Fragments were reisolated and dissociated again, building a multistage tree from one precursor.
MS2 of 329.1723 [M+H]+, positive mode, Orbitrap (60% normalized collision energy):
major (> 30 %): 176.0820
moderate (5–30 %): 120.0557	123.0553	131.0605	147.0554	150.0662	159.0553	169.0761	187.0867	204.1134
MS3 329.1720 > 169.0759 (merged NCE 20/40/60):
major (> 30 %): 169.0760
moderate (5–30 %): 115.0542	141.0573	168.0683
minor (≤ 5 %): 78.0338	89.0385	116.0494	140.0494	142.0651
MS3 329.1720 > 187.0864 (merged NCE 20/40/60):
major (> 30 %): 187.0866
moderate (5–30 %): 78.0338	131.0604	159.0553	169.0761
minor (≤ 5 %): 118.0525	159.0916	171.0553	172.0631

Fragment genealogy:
C16H21N6O2+ -(C5H12N4O2)-> C11H9N2+
C16H21N6O2+ -(C5H10N4O)-> C11H11N2O+
Question: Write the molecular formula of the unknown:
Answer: C16H20N6O2
Question: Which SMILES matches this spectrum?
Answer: CNC(=O)c1ccn(C2CCCN(c3ccncc3C(N)=O)C2)n1
